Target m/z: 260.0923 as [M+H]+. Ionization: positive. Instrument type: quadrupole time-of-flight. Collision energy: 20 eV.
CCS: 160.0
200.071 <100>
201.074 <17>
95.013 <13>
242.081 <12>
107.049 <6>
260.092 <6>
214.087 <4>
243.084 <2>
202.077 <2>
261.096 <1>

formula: C14H13NO4
smiles: O=C(O)CCc1ccc(NC(=O)c2ccoc2)cc1
